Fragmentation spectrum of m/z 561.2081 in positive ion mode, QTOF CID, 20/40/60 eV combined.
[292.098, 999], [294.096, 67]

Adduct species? [2M+Na]+
Q: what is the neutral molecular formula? C13H19NO3S
Which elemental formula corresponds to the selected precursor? C26H38N2NaO6S2+
Which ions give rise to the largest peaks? 292.098 C13H19NNaO3S+
